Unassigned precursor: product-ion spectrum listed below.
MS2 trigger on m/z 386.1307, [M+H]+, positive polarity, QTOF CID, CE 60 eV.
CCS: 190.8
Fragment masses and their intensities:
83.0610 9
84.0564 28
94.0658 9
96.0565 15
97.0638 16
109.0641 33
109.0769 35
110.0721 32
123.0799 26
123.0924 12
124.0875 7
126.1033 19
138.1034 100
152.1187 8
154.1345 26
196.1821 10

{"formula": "C17H24ClN3O3S", "smiles": "c1(O)c(Cl)cccc1S(=O)(=O)Nc1cnn(CCC(C)C)c1C(C)C", "name": "3-chloro-2-hydroxy-N-[1-(3-methylbutyl)-5-(propan-2-yl)-1H-pyrazol-4-yl]benzene-1-sulfonamide"}
